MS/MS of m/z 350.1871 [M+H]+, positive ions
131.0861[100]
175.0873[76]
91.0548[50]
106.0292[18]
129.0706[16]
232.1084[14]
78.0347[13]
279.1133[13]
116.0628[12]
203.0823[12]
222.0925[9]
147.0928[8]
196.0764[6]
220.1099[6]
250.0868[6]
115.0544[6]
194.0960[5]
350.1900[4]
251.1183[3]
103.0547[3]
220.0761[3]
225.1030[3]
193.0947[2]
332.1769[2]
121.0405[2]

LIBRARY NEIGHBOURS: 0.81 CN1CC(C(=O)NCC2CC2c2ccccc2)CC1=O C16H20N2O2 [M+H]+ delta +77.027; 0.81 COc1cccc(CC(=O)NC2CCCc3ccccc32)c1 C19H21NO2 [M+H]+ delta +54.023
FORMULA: C21H23N3O2
FRAGMENTS: 279.1133 C17H15N2O2+, 232.1084 C12H14N3O2+, 175.0873 C10H11N2O+, 131.0861 C10H11+, 129.0706 C10H9+, 106.0292 C6H4NO+, 91.0548 C7H7+, 78.0347 C5H4N+
GROUPS: amide, benzene ring, pyridine, pyrrolidine
SMILES: C(=O)(c1cccc(C(=O)N2CCCC2c2ccccc2)n1)N1CCCC1
NAME: 2-(2-phenylpyrrolidine-1-carbonyl)-6-(pyrrolidine-1-carbonyl)pyridine
INSTRUMENT: Bruker timsTOF Pro 2
COLLISION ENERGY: 40 eV
CCS: 183.2
